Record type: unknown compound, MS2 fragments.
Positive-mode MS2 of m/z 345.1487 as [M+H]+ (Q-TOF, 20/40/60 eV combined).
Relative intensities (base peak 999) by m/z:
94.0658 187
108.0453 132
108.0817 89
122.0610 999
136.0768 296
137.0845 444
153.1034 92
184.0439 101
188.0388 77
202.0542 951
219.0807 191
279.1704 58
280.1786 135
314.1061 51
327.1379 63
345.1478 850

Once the [M+H]+ adduct is accounted for, M = 345.1487 - 1.0073 = 344.1414 Da.
Q: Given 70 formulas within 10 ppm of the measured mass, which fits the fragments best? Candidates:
C13H18F2N6O3 +1.7 ppm, 95%
C15H24N2O5S +2.4 ppm, 100%
C17H21N4O2P +3.5 ppm, 95%
A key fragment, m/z 280.1786, matches C15H24N2O3+ derived from C15H24N2O5S and has no counterpart in C13H18F2N6O3.
C15H24N2O5S accounts for the largest share of fragment intensity and is selected (+2.4 ppm, RDBE 5).
Given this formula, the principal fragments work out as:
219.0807 C8H15N2O3S+, loss of C7H10O2
202.0542 C8H12NO3S+, loss of C7H13NO2
137.0845 C8H11NO+, loss of C7H14NO4S
136.0768 C8H10NO+, loss of C7H15NO4S
122.0610 C7H8NO+, loss of C8H17NO4S
Compound: CNC(=O)C1CCS(=O)(=O)C12CN(C(=O)C1(O)CC(C)(C)C1)C2; Formula: C15H24N2O5S
Caveat: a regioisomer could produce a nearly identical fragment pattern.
